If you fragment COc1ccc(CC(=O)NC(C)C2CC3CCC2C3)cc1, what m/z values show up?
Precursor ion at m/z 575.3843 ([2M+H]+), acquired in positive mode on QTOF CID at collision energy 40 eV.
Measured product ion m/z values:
m/z 81.0685|3; 121.0644|3; 166.0870|31; 167.0861|3; 288.1974|100.
CCS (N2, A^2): 256.8
